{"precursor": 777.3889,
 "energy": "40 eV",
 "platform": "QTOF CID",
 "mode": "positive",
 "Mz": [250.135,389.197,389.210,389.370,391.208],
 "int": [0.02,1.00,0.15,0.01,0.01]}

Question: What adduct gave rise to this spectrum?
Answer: [2M+H]+
Question: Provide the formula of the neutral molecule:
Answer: C23H24N4O2
Question: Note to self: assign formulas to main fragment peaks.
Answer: 389.197 C23H25N4O2+
Question: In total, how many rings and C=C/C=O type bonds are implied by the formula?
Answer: 14
Question: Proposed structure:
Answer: c1cc(C)ccc1-c1cc(NC(=O)C2CCN(C(C)=O)C2)n(-c2ccccc2)n1
